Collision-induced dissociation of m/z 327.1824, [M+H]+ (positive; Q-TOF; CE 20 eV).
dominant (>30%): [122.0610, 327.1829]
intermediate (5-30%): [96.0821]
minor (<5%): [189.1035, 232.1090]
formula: C18H22N4O2
groups: amide, lactam, pyridine
smiles: Cc1ccn(C)c1C(=O)NCC1CC(=O)N(C)C1c1ccncc1
name: 1,3-dimethyl-N-{[(2R,3S)-1-methyl-5-oxo-2-(pyridin-4-yl)pyrrolidin-3-yl]methyl}-1H-pyrrole-2-carboxamide
